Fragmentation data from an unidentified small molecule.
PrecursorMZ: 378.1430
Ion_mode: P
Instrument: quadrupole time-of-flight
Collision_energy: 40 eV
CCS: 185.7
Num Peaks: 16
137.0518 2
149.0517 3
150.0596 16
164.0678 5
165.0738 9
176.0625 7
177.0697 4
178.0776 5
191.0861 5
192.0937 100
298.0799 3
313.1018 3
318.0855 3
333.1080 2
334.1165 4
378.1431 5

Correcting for [M+H]+, the parent compound comes out at 378.1430 - 1.0073 = 377.1357 Da.
Formula: C19H18F3N3O2, +1.6 ppm, RDBE 11 (one of 105 candidates at 10 ppm).
Peak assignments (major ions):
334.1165 C17H15F3N3O+, loss of C2H4O
192.0937 C10H11FN3+, loss of C9H8F2O2
178.0776 C9H9FN3+, loss of C10H10F2O2
Interpreted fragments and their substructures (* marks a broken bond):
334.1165 *C(CN(*)c1nc2ccc(F)cc2n1C)c1c(F)cc(F)cc1OC
Result: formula C19H18F3N3O2, SMILES COc1cc(F)cc(F)c1C1CN(c2nc3ccc(F)cc3n2C)CCO1
